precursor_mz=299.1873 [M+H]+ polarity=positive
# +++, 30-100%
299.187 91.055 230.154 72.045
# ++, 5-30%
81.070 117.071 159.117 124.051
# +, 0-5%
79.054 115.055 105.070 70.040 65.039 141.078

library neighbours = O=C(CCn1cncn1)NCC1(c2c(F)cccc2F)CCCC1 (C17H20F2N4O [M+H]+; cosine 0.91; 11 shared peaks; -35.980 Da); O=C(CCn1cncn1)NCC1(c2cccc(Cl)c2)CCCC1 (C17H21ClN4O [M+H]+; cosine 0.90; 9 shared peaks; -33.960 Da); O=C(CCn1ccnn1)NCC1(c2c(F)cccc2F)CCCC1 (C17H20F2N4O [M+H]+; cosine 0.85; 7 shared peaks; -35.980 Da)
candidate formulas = C14H23FN4O2 (-1.6 ppm), C17H22N4O (+2.2 ppm), C16H27ClN2O (-3.9 ppm), C11H24F2N4O3 (-5.4 ppm); 17 CHNOPSFCl formulas within 10 ppm
formula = C17H22N4O
precursor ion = C17H23N4O+
fragments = 230.154 C15H20NO+; 159.117 C12H15+; 124.051 C5H6N3O+; 117.071 C9H9+; 91.055 C7H7+; 81.070 C6H9+; 72.045 C3H6NO+
smiles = C(CC(=O)NCC1(c2ccccc2)CCCC1)n1cncn1
name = N-[(1-phenylcyclopentyl)methyl]-3-(1H-1,2,4-triazol-1-yl)propanamide
instrument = Bruker timsTOF Pro 2
collision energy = 20/40/60 eV combined
ccs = 168.6
